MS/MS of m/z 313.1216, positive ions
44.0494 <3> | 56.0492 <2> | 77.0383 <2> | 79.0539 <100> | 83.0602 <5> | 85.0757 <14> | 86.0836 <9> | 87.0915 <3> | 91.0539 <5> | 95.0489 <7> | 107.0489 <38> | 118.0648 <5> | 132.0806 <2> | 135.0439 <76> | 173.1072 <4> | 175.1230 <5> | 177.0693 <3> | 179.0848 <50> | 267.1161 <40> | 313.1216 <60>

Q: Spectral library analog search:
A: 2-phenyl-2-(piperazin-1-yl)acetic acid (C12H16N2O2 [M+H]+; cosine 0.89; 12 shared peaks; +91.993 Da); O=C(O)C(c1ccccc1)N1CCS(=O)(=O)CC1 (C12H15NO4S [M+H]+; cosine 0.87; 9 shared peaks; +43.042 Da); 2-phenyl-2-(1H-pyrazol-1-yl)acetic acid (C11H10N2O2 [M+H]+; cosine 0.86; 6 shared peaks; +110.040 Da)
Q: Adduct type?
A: [M+H]+
Q: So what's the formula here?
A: C14H20N2O4S
Q: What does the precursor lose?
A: CH2O2 (formic acid (or H2O + CO)) to 267.1161
Q: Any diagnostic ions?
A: 91.0539 = benzyl/tropylium
Q: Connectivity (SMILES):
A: CCS(=O)(=O)N1CCN(C(C(=O)O)c2ccccc2)CC1
Q: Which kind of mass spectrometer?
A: Orbitrap ID-X
Q: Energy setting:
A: stepped or merged NCE 20/30/60
